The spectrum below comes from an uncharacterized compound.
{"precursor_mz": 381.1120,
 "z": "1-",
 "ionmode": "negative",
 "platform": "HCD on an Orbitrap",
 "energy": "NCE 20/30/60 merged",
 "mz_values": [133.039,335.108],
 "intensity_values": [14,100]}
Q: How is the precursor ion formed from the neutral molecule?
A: [M+HCOO]-
Q: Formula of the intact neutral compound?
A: C17H13FN6O
Q: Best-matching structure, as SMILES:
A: Fc1cc(CNc2ncnc3[nH]ncc23)ccc1Oc1cccnc1
